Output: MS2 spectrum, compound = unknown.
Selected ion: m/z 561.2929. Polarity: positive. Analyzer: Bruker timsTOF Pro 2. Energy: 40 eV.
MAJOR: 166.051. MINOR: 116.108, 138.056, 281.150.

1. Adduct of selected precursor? [2M+H]+
2. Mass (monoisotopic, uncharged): 280.1423
3. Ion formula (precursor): C28H41N4O8+
4. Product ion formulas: 166.051 C8H8NO3+, 138.056 C7H8NO2+, 116.108 C6H14NO+
5. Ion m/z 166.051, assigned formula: C8H8NO3+
6. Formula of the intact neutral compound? C14H20N2O4
7. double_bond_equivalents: 6
8. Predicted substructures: amide; pyridine
9. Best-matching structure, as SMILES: C1OCCN(C(=O)Cn2c(C)cc(O)cc2=O)CC1C
10. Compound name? 4-hydroxy-6-methyl-1-[2-(6-methyl-1,4-oxazepan-4-yl)-2-oxoethyl]-1,2-dihydropyridin-2-one
